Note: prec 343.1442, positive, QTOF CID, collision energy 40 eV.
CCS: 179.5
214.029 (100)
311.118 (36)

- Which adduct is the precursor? [M+H]+
- Formula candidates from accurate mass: C9H17F3N8O3 (-1.9 ppm), C14H22N4O4S (+2.2 ppm), C11H20F2N4O6 (+5.4 ppm), C11H24Cl2N6O2 (+9.2 ppm); 65 CHNOPSFCl formulas within 10 ppm
- What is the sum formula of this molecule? C14H22N4O4S
- Best-matching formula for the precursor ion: C14H23N4O4S+
- Fragmentation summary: 311.118 C13H19N4O3S+; 214.029 C7H8N3O3S+
- Which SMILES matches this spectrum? COCC1CCCCN1C(=O)c1cc2n(n1)CCN(C)S2(=O)=O
